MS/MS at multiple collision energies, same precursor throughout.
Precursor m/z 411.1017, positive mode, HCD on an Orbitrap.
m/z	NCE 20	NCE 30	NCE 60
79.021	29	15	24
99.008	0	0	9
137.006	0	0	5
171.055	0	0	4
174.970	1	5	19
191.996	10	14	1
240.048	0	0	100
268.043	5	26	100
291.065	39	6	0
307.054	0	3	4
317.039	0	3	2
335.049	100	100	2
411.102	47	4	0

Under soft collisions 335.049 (C18H11N2O3S+) leads; under hard collisions 240.048 (C14H10NOS+) leads.
Adduct: [M+H]+
Fragments: 335.049 C18H11N2O3S+, 268.043 C15H10NO2S+, 240.048 C14H10NOS+
Formula: C21H18N2O5S
Smiles: COCCOC(=O)C1=C(N)Oc2c(c(=O)sc3ccccc23)C1c1cccnc1
